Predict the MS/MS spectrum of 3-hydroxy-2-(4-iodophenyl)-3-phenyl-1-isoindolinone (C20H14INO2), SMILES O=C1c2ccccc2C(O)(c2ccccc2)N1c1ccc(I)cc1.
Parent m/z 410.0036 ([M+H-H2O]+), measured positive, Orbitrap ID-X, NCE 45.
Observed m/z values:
abundant, >30%: 283.0992 282.0915 254.0963
less abundant, 5-30%: 410.0038
low abundance, <5%: 281.0836
